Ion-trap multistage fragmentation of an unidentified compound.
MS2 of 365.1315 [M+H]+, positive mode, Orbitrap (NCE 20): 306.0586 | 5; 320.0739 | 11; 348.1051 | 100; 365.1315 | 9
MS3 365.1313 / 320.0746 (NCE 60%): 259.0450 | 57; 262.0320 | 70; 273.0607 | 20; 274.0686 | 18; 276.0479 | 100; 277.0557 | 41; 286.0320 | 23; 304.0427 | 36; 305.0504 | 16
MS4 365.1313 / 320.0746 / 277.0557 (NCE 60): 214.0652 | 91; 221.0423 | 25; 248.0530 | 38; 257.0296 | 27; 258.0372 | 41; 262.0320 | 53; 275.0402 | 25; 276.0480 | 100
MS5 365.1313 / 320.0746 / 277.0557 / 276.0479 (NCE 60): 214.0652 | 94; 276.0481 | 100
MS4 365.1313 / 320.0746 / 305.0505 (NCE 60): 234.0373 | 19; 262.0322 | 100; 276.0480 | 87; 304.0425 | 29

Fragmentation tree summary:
C21H21N2O2S+, minus C2H7N gives C19H14NO2S+, minus C2H3O gives C17H11NOS+, minus H gives C17H10NOS+
C21H21N2O2S+, minus C2H7N gives C19H14NO2S+, minus CH3 gives C18H11NO2S+
{"formula": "C21H20N2O2S", "smiles": "Cc1cc(O)c(-c2ccc(C(C)CN)cc2)c2c1[nH]c(=O)c1sccc12"}
